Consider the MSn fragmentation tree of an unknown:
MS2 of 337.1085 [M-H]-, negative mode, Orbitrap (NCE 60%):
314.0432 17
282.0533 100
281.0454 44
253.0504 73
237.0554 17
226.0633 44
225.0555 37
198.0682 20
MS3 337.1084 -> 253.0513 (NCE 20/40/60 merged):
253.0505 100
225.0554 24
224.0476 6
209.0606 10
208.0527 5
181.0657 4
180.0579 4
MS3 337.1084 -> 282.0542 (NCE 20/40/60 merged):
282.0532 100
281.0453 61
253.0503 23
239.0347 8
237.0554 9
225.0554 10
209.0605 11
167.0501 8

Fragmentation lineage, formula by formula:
C20H17O5- -(C5H8O)-> C15H9O4-
C20H17O5- -(C4H7)-> C16H10O5-
{"formula": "C20H18O5", "class": "Phenylpropanoids and polyketides > Isoflavonoids", "np_class": "Shikimates and Phenylpropanoids; Isoflavonoids", "smiles": "CC(C)=CCc1c(O)cc(O)c2c(=O)c(-c3ccc(O)cc3)coc12", "name": "Lupiwighteone"}
